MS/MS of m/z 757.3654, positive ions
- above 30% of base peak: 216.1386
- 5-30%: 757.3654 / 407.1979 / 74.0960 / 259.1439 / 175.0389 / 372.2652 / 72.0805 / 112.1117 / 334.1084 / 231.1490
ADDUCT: [M+H]+
NEUTRAL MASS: 756.3557
FORMULA: C42H52N4O7S
GROUPS: amide, methoxy, tertiary amine, sulfonamide, benzene ring, piperidine
SMILES: COc1ccc2cc(S(=O)(=O)NC(CC(=O)NC(Cc3ccc(CN4C(C)CCCC4C)cc3)C(=O)N(C)C(C)C)c3ccc4c(c3)OCO4)ccc2c1
INSTRUMENT: Orbitrap ID-X
COLLISION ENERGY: NCE 20
